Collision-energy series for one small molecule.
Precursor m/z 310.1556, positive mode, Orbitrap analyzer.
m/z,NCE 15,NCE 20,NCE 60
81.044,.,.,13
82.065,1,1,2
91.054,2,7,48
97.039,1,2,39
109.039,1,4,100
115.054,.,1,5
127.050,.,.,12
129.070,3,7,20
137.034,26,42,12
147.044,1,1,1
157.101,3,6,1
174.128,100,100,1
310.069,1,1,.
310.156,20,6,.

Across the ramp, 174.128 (C12H16N+) is the base peak at the low end and 109.039 (C5H5N2O+) at the high end.
ADDUCT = [M+H]+
FORMULA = C18H19N3O2
SMILES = O=C(Cn1ncccc1=O)N1CC2(CC(c3ccccc3)C2)C1
NAME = 2-(2-oxo-2-{6-phenyl-2-azaspiro[3.3]heptan-2-yl}ethyl)-2,3-dihydropyridazin-3-one
